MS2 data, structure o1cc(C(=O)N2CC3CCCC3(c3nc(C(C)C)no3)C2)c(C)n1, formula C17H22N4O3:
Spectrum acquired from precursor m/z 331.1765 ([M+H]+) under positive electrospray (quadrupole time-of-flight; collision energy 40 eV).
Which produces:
77.039 20
81.070 75 C6H9+
82.029 798 C4H4NO+
93.070 53 C7H9+
108.082 43 C7H10N+
110.024 999 C5H4NO2+
110.097 809 C7H12N+
112.040 34 C5H6NO2+
138.092 74 C8H12NO+
178.098 25 C9H12N3O+
193.134 21 C11H17N2O+
219.113 99 C12H15N2O2+
222.160 343 C12H20N3O+
